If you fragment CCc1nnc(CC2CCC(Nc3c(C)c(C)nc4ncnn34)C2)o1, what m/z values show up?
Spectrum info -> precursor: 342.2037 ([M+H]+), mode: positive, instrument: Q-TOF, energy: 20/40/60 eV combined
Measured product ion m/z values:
BIG PEAKS, over 30%: [342.205	164.094]
MID-SIZE PEAKS, 5 to 30%: [179.118	113.071	109.051	81.045	122.072]
SMALL PEAKS, up to 5%: [67.055]
